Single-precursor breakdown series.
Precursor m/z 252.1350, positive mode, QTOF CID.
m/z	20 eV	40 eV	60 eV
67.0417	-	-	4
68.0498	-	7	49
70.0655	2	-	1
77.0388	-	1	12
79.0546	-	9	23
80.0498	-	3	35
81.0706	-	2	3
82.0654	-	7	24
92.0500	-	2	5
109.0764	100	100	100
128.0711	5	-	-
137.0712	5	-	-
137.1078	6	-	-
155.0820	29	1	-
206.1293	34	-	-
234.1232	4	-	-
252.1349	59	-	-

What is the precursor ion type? [M+H]+
Q: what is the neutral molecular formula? C12H17N3O3
Structure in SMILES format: Cc1cc(C)n(CC(=O)N(CC(=O)O)C2CC2)n1
